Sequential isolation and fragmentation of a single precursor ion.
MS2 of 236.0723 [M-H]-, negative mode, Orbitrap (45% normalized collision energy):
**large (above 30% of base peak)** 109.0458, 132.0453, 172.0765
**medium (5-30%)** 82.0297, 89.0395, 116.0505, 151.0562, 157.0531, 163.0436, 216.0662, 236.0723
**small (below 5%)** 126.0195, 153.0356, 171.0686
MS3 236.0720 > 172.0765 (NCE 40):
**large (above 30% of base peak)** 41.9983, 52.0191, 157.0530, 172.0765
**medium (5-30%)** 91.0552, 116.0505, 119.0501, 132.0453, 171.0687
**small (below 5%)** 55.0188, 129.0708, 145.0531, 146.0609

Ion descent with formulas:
C12H11FNO3- -(CHFO2)-> C11H10NO-
formula	C12H12FNO3
smiles	Cc1ccc(F)c(C(=O)NC2(C(=O)O)CC2)c1
